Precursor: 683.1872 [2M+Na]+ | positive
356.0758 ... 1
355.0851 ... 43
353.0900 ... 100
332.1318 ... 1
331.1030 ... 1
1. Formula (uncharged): C15H15ClN6O
2. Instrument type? Bruker timsTOF Pro 2
3. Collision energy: 20 eV
4. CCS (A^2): 247.6
